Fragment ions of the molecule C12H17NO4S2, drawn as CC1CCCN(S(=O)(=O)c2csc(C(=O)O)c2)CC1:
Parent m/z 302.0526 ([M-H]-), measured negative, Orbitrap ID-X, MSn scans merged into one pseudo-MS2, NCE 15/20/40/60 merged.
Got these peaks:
56.980 0.07, 63.962 0.27, 64.970 0.27, 80.980 0.05, 81.988 0.06, 82.996 1.00, 146.958 0.72, 174.059 0.15, 176.075 0.03, 194.101 0.02, 258.062 0.97, 302.052 0.07
